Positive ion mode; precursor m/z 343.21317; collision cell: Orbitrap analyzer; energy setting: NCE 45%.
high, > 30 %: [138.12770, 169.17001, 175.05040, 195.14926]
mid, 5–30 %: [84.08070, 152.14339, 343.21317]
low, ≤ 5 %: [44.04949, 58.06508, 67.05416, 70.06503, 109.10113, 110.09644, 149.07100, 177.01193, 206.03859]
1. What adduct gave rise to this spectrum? [M+H]+
2. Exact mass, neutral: 342.2056
3. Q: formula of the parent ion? C19H27N4O2+
4. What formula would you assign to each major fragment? 195.14926 C11H19N2O+; 175.05040 C9H7N2O2+; 169.17001 C10H21N2+; 152.14339 C10H18N+; 138.12770 C9H16N+
5. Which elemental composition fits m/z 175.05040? C9H7N2O2+
6. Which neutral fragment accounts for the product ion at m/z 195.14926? C8H8N2O
7. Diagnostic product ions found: 84.08070 = tetrahydropyridinium (piperidine type)
8. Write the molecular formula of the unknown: C19H26N4O2
9. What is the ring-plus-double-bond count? 9
10. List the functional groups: tertiary amine, urea, benzene ring, piperidine
11. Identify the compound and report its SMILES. Cc1nc2c(NC(=O)N3CCCC4(CCN(C)CC4)C3)cccc2o1
